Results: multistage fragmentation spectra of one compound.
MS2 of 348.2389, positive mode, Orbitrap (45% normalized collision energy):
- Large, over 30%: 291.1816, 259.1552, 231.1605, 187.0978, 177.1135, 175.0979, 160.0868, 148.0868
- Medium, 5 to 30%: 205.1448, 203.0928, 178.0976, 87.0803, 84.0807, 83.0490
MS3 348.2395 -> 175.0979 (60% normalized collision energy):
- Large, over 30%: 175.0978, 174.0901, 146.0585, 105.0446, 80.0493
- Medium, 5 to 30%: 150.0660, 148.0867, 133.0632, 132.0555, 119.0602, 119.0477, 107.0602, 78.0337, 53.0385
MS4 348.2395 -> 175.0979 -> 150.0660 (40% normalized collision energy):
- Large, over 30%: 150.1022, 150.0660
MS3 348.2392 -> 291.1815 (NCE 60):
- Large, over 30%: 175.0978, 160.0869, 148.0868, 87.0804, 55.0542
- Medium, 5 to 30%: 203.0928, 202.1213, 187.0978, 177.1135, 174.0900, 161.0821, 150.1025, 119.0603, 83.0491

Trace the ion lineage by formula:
C18H30N5O2+ -(C9H19NO2)-> C9H11N4+
C18H30N5O2+ -(C3H7N)-> C15H23N4O2+
Q: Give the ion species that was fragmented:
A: [M+H]+
Q: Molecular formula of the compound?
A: C18H29N5O2
Q: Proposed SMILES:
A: CCC(C)(OC)C(=O)N1CCc2nc(N3CCN(C)CC3)ncc2C1
